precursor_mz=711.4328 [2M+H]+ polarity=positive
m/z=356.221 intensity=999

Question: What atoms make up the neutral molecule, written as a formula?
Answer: C18H25N7O
Question: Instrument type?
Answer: Bruker timsTOF Pro 2
Question: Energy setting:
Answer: 40 eV
Question: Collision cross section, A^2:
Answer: 290.9
